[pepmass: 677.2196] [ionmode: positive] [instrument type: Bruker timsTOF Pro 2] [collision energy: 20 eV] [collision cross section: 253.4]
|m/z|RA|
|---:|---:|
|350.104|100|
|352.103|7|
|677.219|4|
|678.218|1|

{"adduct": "[2M+Na]+", "formula": "C15H21NO5S", "fragments": "350.104 C15H21NNaO5S+"}
